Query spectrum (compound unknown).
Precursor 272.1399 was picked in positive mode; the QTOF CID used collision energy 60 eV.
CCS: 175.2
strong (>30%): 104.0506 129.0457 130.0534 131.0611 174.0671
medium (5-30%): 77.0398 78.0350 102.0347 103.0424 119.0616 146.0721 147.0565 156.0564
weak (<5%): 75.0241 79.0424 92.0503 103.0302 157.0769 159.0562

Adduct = [M+H]+
Formula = C15H17N3O2
Smiles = O=C(NC1CCC(O)CC1)c1cnc2cnccc2c1
